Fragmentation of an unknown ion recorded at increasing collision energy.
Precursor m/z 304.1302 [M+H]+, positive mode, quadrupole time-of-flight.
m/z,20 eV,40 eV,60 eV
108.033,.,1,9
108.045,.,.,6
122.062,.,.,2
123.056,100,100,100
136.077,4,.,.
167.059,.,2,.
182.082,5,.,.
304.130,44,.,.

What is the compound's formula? C15H17N3O4. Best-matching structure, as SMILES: CCc1cc(C(=O)N(C)c2ccc(OCC(=O)O)cc2)n[nH]1.
